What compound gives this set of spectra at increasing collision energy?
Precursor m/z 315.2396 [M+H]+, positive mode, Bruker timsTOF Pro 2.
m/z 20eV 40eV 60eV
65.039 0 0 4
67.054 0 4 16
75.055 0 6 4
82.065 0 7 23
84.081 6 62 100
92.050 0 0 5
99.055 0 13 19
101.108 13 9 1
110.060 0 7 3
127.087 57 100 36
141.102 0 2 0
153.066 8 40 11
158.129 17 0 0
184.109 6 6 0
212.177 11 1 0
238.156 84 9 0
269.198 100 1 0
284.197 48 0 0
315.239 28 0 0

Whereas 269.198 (C13H25N4O2+) is the most intense fragment under gentle conditions, 84.081 (C5H10N+) prevails under harsh ones.
Give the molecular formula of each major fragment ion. 284.197 C14H26N3O3+, 269.198 C13H25N4O2+, 238.156 C12H20N3O2+, 212.177 C11H22N3O+, 158.129 C7H16N3O+, 153.066 C7H9N2O2+, 127.087 C6H11N2O+, 101.108 C5H13N2+
Which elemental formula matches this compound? C15H30N4O3
Output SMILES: CCCC(CNC(=O)N1CCC(NC(=O)NC)CC1)OCC
